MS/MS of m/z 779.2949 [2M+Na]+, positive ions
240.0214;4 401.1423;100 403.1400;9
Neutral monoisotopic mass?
378.1514
What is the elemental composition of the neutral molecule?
C21H22N4OS
Exercise: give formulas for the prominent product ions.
240.0214 C10H7N3NaOS+
What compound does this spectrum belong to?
2-(3-methylphenyl)-N-[(5-phenyl-1,3,4-thiadiazol-2-yl)methyl]pyrrolidine-1-carboxamide
Deduced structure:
Cc1cccc(C2CCCN2C(=O)NCc2nnc(-c3ccccc3)s2)c1
Instrument:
Bruker timsTOF Pro 2
Which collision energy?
stepped 20/40/60 eV
CCS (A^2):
274.1
